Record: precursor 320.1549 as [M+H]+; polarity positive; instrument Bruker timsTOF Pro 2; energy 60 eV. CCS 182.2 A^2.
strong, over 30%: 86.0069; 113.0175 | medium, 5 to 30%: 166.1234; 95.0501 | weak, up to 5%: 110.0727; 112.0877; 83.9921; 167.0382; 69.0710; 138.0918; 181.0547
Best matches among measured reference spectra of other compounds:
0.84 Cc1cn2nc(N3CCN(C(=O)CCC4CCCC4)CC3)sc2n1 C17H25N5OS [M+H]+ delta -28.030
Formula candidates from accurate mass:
C16H27Cl2NO (+2.0 ppm), C15H21N5OS (+3.0 ppm), C7H17F4N9O (-5.0 ppm), C19H23ClFN (-8.4 ppm); 32 CHNOPSFCl formulas within 10 ppm
Deduce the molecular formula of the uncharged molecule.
C15H21N5OS
Precursor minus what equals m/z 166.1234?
C5H6N4S
Q: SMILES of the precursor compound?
Cc1cn2nc(N3CCN(C(=O)C4CCCC4)CC3)sc2n1
